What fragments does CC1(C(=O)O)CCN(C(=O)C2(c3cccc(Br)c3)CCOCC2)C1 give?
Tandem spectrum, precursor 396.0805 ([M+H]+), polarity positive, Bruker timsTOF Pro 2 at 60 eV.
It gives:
102.047	8
104.062	14
112.077	6	C6H10NO+
115.054	29
116.062	20
117.071	7
128.063	8
129.070	60	C10H9+
130.078	100	C10H10+
132.093	5	C10H12+
141.071	18	C11H9+
142.078	32	C11H10+
145.064	5
168.966	77	C7H6Br+
180.965	33	C8H6Br+
182.980	9	C8H8Br+
Collision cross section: 178.2
